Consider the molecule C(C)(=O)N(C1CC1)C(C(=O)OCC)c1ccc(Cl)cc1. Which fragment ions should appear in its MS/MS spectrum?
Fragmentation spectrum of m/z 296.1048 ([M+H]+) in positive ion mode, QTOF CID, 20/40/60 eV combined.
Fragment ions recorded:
large, above 30% of base peak: 125.0157	180.0582	141.0106	197.0374	77.0395
medium, 5-30%: 113.0159	169.0428	254.0957	169.0058	222.0689	250.0641
small, below 5%: 89.0388
Collision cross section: 241.8
